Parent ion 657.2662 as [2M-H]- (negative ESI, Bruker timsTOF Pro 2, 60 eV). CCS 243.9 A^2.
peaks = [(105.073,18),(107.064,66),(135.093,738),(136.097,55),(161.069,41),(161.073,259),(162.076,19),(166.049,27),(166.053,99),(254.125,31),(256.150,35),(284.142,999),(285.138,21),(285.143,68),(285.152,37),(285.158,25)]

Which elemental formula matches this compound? C17H19N3O4. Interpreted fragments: 284.142 C16H18N3O2-, 161.073 C9H9N2O-, 135.093 C8H11N2-. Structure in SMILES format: O=C(O)C1c2ccoc2CCN1C(=O)Cc1n[nH]c2c1CCCC2.
